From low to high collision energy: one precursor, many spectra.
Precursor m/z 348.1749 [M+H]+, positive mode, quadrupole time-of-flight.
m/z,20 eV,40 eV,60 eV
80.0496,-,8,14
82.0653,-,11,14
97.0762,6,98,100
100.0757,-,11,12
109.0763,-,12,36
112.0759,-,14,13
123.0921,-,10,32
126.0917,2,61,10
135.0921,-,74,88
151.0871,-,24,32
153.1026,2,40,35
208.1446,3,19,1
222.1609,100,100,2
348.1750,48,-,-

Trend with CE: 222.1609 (C12H20N3O+) dominant early, 97.0762 (C5H9N2+) dominant late.
Q: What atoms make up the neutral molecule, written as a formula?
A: C18H25N3O2S
Q: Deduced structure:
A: C1COC(Cn2nc(C)cc2C)CN1CCS(=O)c1ccccc1
